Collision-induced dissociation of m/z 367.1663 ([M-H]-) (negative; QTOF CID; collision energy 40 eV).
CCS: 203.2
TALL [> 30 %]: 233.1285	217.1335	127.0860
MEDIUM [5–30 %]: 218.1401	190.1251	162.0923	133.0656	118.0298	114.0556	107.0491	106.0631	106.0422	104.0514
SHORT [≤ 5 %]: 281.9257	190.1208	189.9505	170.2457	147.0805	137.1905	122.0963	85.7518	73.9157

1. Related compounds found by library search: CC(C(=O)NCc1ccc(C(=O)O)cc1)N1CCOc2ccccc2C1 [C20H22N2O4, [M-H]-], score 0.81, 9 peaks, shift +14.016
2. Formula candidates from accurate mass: C21H24N2O4 (-0.1 ppm), C14H29N2O7P (+6.4 ppm), C16H27ClF6 (+8.2 ppm); 68 CHNOPSFCl formulas within 10 ppm
3. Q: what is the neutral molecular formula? C21H24N2O4
4. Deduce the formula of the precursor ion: C21H23N2O4-
5. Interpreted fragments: 233.1285 C13H17N2O2-; 217.1335 C13H17N2O-; 190.1251 C12H16NO-; 162.0923 C10H12NO-; 133.0656 C9H9O-; 127.0860 C6H11N2O-; 107.0491 C7H7O-; 104.0514 C7H6N-
6. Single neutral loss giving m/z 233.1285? C8H6O2
7. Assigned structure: CC1CN(C(C)C(=O)NCc2ccc(C(=O)O)cc2)Cc2ccccc2O1
